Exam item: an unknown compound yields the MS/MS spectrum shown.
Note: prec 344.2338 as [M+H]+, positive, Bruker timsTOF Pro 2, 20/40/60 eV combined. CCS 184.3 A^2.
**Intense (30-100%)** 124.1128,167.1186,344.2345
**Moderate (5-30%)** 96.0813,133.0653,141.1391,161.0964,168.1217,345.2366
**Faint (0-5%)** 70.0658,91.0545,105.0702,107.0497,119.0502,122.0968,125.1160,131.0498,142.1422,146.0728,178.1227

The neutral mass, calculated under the [M+H]+ assumption, is 344.2338 - 1.0073 = 343.2265 Da.
Accurate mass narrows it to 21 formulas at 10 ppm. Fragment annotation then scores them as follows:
C20H29N3O2 +1.6 ppm, 87%
C17H30FN3O3 -1.7 ppm, 82%
C13H26FN9O +6.1 ppm, 87%
Tie-break: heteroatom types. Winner C20H29N3O2 (+1.6 ppm, RDBE 8); runner-up C13H26FN9O needs more element kinds.
Main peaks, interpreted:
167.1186 C9H15N2O+, loss of C11H15NO
161.0964 C11H13O+, loss of C9H17N3O
141.1391 C8H17N2+, loss of C12H13NO2
133.0653 C9H9O+, loss of C11H21N3O
124.1128 C8H14N+, loss of C12H16N2O2
122.0968 C8H12N+, loss of C12H18N2O2
107.0497 C7H7O+, loss of C13H23N3O
96.0813 C6H10N+, loss of C14H20N2O2
91.0545 C7H7+, loss of C13H23N3O2; benzyl/tropylium
Substructure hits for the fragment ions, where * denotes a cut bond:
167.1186 *C(=O)NC1CCN2CCCC2C1
161.0964 *Cc1ccccc1OC1CCC1
141.1391 *NC1CCN2CCCC2C1
124.1128 *C1CCN2CCCC2C1
Confirmed: O=C(NCc1ccccc1OC1CCC1)NC1CCN2CCCC2C1 (C20H29N3O2).
